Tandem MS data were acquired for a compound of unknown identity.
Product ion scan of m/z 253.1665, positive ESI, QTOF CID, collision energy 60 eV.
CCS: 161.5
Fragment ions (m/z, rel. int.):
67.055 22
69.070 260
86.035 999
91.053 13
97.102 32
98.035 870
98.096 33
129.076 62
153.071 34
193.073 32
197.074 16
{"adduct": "[M+H]+", "neutral_mass": "252.1586", "precursor_ion": "C12H21N4O2+", "fragments": "129.076 C4H9N4O+, 98.096 C6H12N+, 98.035 C3H4N3O+, 97.102 C7H13+, 86.035 C2H4N3O+, 69.070 C5H9+", "formula": "C12H20N4O2", "rdbe": "5", "groups": "amide", "smiles": "CC1CCC(C(=O)N(C)Cc2n[nH]c(=O)[nH]2)CC1", "name": "N,4-dimethyl-N-[(5-oxo-4,5-dihydro-1H-1,2,4-triazol-3-yl)methyl]cyclohexane-1-carboxamide"}
